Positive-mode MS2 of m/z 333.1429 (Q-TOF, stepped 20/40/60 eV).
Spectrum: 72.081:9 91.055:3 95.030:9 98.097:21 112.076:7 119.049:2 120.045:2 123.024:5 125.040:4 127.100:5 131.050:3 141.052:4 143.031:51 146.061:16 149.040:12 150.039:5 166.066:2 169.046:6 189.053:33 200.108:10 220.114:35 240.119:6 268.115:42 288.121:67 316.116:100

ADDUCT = [M+H]+
FORMULA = C15H19F3N2O3
NAME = 2,2-dimethyl-3-{2-[2-(trifluoromethyl)phenoxy]propanamido}propanamide
SMILES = CC(Oc1ccccc1C(F)(F)F)C(=O)NCC(C)(C)C(N)=O
